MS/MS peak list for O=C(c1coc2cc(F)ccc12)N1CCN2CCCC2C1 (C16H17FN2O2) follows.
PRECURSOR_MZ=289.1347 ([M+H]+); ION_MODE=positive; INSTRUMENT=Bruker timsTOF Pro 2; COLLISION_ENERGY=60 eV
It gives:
81.0141 2
107.0297 100
135.0244 8
163.0194 46
